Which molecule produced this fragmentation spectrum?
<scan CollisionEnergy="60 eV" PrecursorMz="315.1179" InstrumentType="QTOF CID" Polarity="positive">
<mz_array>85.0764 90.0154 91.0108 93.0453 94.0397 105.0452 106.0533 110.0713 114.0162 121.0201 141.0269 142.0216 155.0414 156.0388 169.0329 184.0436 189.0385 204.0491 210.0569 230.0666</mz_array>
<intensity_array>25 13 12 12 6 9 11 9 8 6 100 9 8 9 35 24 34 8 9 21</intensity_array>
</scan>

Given [M+H]+, one obtains M = 315.1179 - 1.0073 = 314.1106 Da.
51 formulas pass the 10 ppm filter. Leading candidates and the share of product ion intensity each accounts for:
C12H13F3N6O +1.1 ppm, 100%
C10H18N8S2 +3.3 ppm, 92%
C15H12F2N6 +4.7 ppm, 100%
C12H16F2N6S -6.0 ppm, 100%
Coverage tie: C12H13F3N6O and C15H12F2N6. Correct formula C12H13F3N6O, mass error +1.1 ppm, RDBE 8.
Going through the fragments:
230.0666 C8H7F3N5+, loss of C4H7NO
210.0569 C8H6F2N5+, loss of C4H8FNO
189.0385 C6H4F3N4+, loss of C6H10N2O
93.0453 C5H5N2+, loss of C7H9F3N4O
85.0764 C4H9N2+, loss of C8H5F3N4O
Give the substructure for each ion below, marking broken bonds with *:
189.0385 *c1ccc2nnc(C(F)(F)F)n2n1
Our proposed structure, CC1CC(=O)NCCN1c1ccc2nnc(C(F)(F)F)n2n1, matches the formula C12H13F3N6O.
